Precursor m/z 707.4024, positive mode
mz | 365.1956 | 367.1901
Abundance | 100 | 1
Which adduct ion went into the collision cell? [2M+Na]+
Neutral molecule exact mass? 342.2056
What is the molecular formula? C19H26N4O2
What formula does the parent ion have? C38H52N8NaO4+
Which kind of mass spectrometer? Bruker timsTOF Pro 2
Collision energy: stepped 20/40/60 eV
Collision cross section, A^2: 264.3
